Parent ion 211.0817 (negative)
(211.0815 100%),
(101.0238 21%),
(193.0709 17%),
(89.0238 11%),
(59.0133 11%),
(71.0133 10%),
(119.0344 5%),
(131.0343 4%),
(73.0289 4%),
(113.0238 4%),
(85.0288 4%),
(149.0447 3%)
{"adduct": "[M-H]-", "candidate_formulas": "C8H15ClF2N2 (-1.0 ppm), C6H11F3N4O (+2.3 ppm), C7H16O7 (-3.0 ppm), C8H17FO3S (+3.5 ppm)", "formula": "C7H16O7", "precursor_ion": "C7H15O7-", "fragments": "193.0709 C7H13O6-, 101.0238 C4H5O3-, 89.0238 C3H5O3-, 71.0133 C3H3O2-, 59.0133 C2H3O2-", "neutral_losses": "H2O (water) to 193.0709", "np_class": "Carbohydrates / Saccharides", "smiles": "OCC(O)C(O)C(O)C(O)C(O)CO", "name": "Perseitol", "instrument": "Orbitrap ID-X", "collision_energy": "20% (normalized)"}
